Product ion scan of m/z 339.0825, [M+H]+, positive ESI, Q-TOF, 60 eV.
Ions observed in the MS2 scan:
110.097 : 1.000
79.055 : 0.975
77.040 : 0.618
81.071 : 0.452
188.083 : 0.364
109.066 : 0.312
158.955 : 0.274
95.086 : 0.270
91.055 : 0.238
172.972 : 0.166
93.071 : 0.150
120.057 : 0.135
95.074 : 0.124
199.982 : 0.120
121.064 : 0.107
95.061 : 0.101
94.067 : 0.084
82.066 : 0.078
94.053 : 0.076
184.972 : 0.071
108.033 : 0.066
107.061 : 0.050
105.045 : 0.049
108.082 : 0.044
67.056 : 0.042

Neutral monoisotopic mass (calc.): 338.0742. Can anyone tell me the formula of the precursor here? C14H20BrN4O+. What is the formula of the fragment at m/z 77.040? C6H5+. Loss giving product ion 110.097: C7H8BrN3O. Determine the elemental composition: C14H19BrN4O. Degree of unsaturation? 7. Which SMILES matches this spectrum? O=C(C1NCC12CCCC2)N1CCn2ncc(Br)c2C1.
